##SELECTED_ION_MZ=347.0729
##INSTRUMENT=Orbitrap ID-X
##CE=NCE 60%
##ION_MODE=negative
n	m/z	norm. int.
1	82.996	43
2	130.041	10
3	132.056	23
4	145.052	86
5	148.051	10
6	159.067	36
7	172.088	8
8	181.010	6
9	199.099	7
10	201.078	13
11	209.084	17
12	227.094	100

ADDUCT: [M+Cl]-
FORMULA: C16H16N4OS
SMILES: OC(CNc1ncnc2ncccc12)(c1cccs1)C1CC1
